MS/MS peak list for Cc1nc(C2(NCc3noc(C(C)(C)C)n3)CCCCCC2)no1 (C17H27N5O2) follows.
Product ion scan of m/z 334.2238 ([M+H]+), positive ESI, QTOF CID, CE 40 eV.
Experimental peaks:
250.1915/20 (C14H24N3O+);
179.1180/9 (C10H15N2O+);
149.1079/17 (C9H13N2+);
137.1078/100 (C8H13N2+);
124.1127/51 (C8H14N+);
120.0814/18;
95.0860/54 (C7H11+);
93.0702/14 (C7H9+)
